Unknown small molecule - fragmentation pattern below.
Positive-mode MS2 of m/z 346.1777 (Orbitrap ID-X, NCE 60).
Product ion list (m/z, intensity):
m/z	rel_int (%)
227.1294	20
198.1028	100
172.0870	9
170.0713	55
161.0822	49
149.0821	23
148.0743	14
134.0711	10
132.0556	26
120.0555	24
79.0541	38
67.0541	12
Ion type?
[M+H]+
Exact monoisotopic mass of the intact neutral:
345.1702
Ion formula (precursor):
C19H20N7+
Product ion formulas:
198.1028 C12H12N3+, 170.0713 C10H8N3+, 161.0822 C8H9N4+, 132.0556 C7H6N3+, 79.0541 C6H7+
How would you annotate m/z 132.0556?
C7H6N3+
Seeing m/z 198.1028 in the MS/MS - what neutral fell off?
C7H8N4
Write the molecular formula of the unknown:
C19H19N7
Calc. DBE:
14
Substructure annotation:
aniline nitrogen; nitrile; pyridine; pyrrolidine; imidazole
Structure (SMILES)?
Cn1c(N2CCC3CN(c4ccc(C#N)cn4)CC32)nc2cccnc21
